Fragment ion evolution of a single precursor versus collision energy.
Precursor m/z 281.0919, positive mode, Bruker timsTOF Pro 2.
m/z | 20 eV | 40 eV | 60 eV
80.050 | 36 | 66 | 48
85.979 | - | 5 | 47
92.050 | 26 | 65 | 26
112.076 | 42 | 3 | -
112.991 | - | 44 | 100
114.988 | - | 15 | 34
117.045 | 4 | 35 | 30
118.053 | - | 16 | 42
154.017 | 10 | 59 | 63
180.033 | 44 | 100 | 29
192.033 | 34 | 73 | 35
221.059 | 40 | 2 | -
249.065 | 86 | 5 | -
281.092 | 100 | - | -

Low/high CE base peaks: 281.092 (C11H14ClN6O+) / 112.991 (C4H2ClN2+).
By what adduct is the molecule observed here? [M+H]+. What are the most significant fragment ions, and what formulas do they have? 249.065 C10H10ClN6+, 192.033 C9H7ClN3+, 180.033 C8H7ClN3+, 154.017 C6H5ClN3+, 112.991 C4H2ClN2+, 80.050 C5H6N+. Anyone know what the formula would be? C11H13ClN6O. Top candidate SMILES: COC1CN(c2ncc(Cl)cn2)CC1c1c[nH]nn1. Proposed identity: 5-chloro-2-[(3S,4S)-3-methoxy-4-(1H-1,2,3-triazol-4-yl)pyrrolidin-1-yl]pyrimidine.
